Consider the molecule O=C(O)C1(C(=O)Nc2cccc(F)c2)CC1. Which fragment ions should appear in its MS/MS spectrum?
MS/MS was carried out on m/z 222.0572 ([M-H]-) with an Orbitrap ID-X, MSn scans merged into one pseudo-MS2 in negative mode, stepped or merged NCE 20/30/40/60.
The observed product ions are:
> 30 %: 110.041, 178.067
5–30 %: 50.003, 90.035, 176.051, 222.057
≤ 5 %: 41.998
